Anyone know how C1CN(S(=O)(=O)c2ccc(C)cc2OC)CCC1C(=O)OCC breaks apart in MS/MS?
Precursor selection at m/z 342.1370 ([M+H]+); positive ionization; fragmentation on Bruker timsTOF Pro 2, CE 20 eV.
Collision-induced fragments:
- +++, >30%: 185.028, 268.101, 296.095
- ++, 5-30%: 121.065, 137.060, 156.103, 187.025, 214.054, 270.099, 342.137
- +, <5%: 82.065, 164.039, 192.069, 220.064
